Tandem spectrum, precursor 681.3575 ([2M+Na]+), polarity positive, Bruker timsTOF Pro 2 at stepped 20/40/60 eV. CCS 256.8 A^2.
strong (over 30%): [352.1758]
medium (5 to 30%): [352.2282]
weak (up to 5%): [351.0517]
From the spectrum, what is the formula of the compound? C17H23N5O2. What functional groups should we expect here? amide; benzene ring; piperidine. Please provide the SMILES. CN(C)c1n[nH]c(C2CCN(C(=O)COc3ccccc3)CC2)n1.
